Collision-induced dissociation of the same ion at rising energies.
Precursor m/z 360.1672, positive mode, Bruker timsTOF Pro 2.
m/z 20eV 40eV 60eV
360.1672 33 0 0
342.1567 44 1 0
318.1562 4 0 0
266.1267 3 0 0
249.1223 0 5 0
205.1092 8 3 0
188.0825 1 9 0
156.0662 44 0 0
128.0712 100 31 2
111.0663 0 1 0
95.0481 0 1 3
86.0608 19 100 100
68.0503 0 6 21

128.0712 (C6H10NO2+) rules the low-energy spectrum, and 86.0608 (C4H8NO+) rules the high-energy one.
Adduct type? [M+H]+
Write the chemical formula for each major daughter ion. 342.1567 C17H20N5O3+; 156.0662 C7H10NO3+; 128.0712 C6H10NO2+; 86.0608 C4H8NO+; 68.0503 C4H6N+
Best-fit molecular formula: C17H21N5O4
Predicted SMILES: CC(=O)N1CC(O)CC1C(=O)NCc1nc(COc2ccccc2)n[nH]1
